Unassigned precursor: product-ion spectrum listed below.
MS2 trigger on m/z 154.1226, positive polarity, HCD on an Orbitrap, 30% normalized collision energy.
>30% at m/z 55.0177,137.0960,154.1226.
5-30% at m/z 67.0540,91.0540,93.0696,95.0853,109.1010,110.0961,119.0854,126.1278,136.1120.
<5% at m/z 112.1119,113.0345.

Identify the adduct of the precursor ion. [M+H-H2O]+. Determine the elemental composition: C9H17NO2. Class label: Carboxylic acids and derivatives / Amino acids, peptides, and analogues. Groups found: carboxylic acid; primary amine. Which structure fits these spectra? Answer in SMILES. NCC1(CC(=O)O)CCCCC1. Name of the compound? gabapentin.
